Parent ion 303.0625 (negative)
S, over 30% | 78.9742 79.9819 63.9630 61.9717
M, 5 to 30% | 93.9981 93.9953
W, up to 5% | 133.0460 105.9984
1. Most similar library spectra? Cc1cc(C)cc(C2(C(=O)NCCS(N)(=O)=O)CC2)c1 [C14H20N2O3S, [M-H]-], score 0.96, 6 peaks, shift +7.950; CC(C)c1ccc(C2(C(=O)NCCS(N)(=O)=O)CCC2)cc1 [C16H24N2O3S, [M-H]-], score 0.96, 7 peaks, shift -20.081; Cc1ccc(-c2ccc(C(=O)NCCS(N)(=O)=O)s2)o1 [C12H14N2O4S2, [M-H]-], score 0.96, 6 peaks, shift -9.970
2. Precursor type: [M-H]-
3. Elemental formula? C12H14F2N2O3S
4. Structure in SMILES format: NS(=O)(=O)CCNC(=O)C1CC1c1cc(F)ccc1F
5. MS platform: Bruker timsTOF Pro 2
6. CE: 60 eV
7. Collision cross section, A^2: 171.8
